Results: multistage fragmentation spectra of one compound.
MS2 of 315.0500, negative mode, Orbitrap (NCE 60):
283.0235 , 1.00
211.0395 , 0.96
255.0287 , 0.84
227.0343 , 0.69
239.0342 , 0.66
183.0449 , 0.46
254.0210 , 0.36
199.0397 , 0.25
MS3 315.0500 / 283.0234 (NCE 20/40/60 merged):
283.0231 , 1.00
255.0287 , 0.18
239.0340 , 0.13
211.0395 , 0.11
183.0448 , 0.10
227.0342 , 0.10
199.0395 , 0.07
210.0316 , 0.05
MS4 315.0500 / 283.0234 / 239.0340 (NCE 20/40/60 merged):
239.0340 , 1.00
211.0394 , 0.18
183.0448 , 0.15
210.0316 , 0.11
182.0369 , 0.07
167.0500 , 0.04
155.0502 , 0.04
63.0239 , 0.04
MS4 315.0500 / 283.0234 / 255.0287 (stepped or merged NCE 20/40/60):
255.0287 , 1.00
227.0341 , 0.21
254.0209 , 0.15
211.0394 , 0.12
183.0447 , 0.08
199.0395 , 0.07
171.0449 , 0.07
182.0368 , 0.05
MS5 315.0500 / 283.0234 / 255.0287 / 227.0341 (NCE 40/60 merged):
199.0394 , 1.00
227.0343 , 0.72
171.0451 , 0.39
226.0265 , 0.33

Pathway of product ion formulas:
C16H11O7-, minus CH4O gives C15H7O6-, minus CO2 gives C14H7O4-
C16H11O7-, minus CH4O gives C15H7O6-, minus CO gives C14H7O5-, minus CO gives C13H7O4-
adduct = [M-H]-
formula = C16H12O7
class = Benzenoids > Anthracenes > Anthraquinones
smiles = c12c(cc(O)c(COC)c1O)C(=O)c1cc(O)cc(O)c1C2=O
